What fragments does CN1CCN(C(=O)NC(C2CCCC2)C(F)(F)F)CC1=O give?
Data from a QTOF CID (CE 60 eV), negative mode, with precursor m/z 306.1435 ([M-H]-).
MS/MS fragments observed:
dominant [30-100%]: 68.997 [CF3-]
intermediate [5-30%]: 86.060 [C4H8NO-]; 111.056 [C5H7N2O-]
minor [0-5%]: 113.073 [C5H9N2O-]
